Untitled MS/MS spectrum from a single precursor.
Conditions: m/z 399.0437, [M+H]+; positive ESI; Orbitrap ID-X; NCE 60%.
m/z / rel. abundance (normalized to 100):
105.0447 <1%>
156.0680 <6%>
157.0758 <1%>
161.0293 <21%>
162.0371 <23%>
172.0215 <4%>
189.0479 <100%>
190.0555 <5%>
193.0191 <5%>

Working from [M+H]+: M = 399.0437 - 1.0073 = 398.0364 Da.
Of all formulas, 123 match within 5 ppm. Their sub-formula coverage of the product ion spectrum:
C16H9F3N2O7 +0.6 ppm, 100%
C22H10N2O4S +0.7 ppm, 100%
C17H13F3N2O2S2 -1.6 ppm, 100%
While C17H13F3N2O2S2 and C16H9F3N2O7 explain an equal share of the peaks, the assignment goes to C17H13F3N2O2S2 (-1.6 ppm, RDBE 11).
Interpretation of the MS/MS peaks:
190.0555 C10H10N2S+, loss of C7H4F3O2S
189.0479 C10H9N2S+, loss of C7H5F3O2S
172.0215 C10H6NS+, loss of C7H8F3NO2S
162.0371 C9H8NS+, loss of C8H6F3NO2S
161.0293 C9H7NS+, loss of C8H7F3NO2S
These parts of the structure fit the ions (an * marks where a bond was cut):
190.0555 *NCc1ccnc(-c2ccsc2)c1
189.0479 *NCc1ccnc(-c2ccsc2)c1
172.0215 *Cc1ccnc(-c2ccsc2)c1
162.0371 *c1ccnc(-c2ccsc2)c1
Hence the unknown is O=S(=O)(NCc1ccnc(-c2ccsc2)c1)c1ccccc1C(F)(F)F, corresponding to C17H13F3N2O2S2.
